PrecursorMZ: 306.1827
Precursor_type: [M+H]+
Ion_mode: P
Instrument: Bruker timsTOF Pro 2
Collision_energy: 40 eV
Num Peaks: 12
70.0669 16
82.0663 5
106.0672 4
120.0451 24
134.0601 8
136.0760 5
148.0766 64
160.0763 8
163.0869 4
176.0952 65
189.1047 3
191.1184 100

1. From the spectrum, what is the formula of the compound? C16H23N3O3
2. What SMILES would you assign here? C1CN(c2ccccc2O)CCN1CC(=O)N1CCOCC1
3. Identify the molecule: 2-[4-(2-hydroxyphenyl)piperazin-1-yl]-1-(morpholin-4-yl)ethan-1-one
